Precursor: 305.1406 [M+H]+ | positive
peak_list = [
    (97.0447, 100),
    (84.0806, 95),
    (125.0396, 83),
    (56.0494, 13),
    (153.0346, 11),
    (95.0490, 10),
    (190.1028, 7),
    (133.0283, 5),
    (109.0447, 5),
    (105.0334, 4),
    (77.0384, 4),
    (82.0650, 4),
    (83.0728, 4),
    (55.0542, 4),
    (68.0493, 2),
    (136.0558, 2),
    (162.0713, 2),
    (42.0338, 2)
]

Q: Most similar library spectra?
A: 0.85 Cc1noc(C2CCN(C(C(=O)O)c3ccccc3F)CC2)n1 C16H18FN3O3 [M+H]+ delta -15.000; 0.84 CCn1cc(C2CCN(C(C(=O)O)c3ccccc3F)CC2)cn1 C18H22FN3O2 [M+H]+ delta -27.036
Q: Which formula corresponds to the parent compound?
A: C15H17FN4O2
Q: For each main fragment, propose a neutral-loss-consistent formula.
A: 153.0346 C8H6FO2+; 125.0396 C7H6FO+; 97.0447 C6H6F+; 84.0806 C5H10N+; 56.0494 C3H6N+
Q: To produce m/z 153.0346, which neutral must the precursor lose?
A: C7H12N4
Q: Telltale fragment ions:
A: 109.0447 = fluorobenzyl, 84.0806 = tetrahydropyridinium (piperidine type), 77.0384 = phenyl
Q: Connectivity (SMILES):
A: O=C(O)C(c1ccccc1F)N1CCCC(n2cncn2)C1
Q: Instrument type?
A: Orbitrap ID-X
Q: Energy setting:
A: NCE 60
